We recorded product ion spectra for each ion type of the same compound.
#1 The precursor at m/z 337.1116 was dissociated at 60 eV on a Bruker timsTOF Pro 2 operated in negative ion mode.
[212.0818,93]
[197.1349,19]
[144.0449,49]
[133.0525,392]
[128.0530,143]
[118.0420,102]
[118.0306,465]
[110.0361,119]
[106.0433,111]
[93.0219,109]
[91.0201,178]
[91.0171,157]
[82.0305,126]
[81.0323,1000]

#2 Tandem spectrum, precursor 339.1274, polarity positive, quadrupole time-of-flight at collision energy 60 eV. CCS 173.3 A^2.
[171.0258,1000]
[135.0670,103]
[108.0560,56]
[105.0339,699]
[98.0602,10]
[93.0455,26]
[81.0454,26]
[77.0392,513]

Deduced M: 338.1189 from 337.1116 as [M-H]-, 338.1201 from 339.1274 as [M+H]+.
{"formula": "C15H16F2N4O3", "fragments": "from the [M+H]+ precursor, 171.0258 C8H5F2O2+, 135.0670 C6H7N4+, 108.0560 C5H6N3+, 105.0339 C7H5O+", "smiles": "COC1CC(c2ncn[nH]2)N(Cc2ccc3c(c2)OC(F)(F)O3)C1"}
